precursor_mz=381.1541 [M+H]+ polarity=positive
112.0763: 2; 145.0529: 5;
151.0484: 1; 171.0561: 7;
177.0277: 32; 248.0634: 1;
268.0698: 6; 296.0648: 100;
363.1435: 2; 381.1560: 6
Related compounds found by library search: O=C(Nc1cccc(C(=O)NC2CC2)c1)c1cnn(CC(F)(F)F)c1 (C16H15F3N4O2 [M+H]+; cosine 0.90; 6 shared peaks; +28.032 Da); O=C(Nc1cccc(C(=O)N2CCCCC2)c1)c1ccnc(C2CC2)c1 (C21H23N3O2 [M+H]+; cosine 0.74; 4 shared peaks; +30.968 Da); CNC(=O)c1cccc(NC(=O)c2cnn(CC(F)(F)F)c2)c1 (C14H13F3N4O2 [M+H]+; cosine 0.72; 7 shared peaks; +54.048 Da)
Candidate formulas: C13H22F6N4S (-0.3 ppm), C14H21N8O3P (-1.6 ppm), C18H19F3N4O2 (+2.1 ppm), C18H31Cl2O2P (+7.8 ppm), C19H25ClN2O4 (-9.1 ppm); 113 CHNOPSFCl formulas within 10 ppm
Empirical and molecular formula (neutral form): C18H19F3N4O2
Determine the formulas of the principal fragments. 296.0648 C13H9F3N3O2+, 268.0698 C12H9F3N3O+, 177.0277 C6H4F3N2O+
In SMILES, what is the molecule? N(C(=O)c1cnn(CC(F)(F)F)c1)c1cccc(C(=O)N2CCCCC2)c1
Which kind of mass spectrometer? Bruker timsTOF Pro 2
CE: 40 eV
CCS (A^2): 193.7
